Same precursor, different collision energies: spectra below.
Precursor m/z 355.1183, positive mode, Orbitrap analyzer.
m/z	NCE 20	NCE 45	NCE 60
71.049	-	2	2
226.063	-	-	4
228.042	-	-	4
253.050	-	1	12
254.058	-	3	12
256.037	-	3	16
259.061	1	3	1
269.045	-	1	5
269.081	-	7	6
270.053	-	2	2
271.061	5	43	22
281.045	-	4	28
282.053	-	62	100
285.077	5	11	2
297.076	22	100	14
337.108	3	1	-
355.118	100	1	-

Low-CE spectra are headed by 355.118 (C20H19O6+); high-CE spectra are headed by 282.053 (C16H10O5+).
Note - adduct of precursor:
[M+H]+
Determine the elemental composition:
C20H18O6
Class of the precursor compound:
Organoheterocyclic compounds > Benzopyrans > 1-benzopyrans
Tentative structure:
COc1cccc2oc3cc4c(c(O)c3c(=O)c12)C1CCCC(C)(O4)O1
What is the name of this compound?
Chaetoxanthone B
